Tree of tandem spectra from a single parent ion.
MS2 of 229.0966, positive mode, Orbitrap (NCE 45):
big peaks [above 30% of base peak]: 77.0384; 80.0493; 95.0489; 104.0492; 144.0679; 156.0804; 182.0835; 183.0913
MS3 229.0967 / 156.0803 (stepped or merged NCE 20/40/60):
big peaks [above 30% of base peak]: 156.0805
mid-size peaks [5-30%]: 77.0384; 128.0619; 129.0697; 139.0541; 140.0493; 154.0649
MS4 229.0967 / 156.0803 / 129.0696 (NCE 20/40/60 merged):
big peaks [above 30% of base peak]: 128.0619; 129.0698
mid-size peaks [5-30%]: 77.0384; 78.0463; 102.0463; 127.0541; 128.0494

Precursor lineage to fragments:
C13H13N2O2+, minus C2H3NO2 gives C11H10N+, minus CHN gives C10H9+
Q: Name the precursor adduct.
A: [M+H]+
Q: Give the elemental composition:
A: C13H12N2O2
Q: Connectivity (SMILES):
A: O=C(O)C1CC1c1cnn(-c2ccccc2)c1
